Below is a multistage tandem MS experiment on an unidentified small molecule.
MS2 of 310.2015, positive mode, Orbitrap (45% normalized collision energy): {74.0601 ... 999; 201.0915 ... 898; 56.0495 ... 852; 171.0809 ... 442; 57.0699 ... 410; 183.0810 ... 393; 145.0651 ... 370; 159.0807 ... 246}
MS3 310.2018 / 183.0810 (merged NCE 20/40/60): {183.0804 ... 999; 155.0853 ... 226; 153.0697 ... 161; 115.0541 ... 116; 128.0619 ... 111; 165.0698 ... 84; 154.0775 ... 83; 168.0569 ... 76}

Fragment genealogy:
C17H28NO4+, minus C4H17NO3 gives C13H11O+
- Which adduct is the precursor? [M+H]+
- Provide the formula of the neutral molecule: C17H27NO4
- Which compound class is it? Benzenoids / Tetralins
- Which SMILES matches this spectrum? CC(C)(C)NCC(O)COc1cccc2c1CC(O)C(O)C2
- Which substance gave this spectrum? nadolol
